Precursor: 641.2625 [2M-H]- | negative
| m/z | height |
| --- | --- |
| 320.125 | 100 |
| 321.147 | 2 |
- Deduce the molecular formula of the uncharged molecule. C16H15N7O
- Instrument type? Bruker timsTOF Pro 2
- CE: 40 eV
- Collision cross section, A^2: 244.4
